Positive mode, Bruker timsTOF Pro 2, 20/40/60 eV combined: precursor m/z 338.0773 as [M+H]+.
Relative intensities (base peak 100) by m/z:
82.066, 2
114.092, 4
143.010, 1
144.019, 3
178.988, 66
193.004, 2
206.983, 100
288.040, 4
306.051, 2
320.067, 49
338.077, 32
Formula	C14H15ClF3NO3
Groups	amide; alcohol; methoxy; benzene ring; pyrrolidine; trifluoromethyl; aryl chloride
Smiles	COC1CC(CO)N(C(=O)c2ccc(Cl)c(C(F)(F)F)c2)C1
